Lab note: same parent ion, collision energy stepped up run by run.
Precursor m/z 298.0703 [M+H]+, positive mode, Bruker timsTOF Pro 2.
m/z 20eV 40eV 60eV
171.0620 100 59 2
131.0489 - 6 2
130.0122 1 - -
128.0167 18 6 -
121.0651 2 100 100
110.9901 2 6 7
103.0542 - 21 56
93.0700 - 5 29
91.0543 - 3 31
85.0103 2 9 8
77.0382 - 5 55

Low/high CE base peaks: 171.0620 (C9H9F2O+) / 121.0651 (C8H9O+).
Q: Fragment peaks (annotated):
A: 171.0620 C9H9F2O+, 128.0167 C5H6NOS+, 121.0651 C8H9O+, 103.0542 C8H7+, 93.0700 C7H9+, 91.0543 C7H7+, 77.0382 C6H5+
Q: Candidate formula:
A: C14H13F2NO2S
Q: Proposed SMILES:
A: CC(NC(=O)c1ccsc1)c1ccc(OC(F)F)cc1
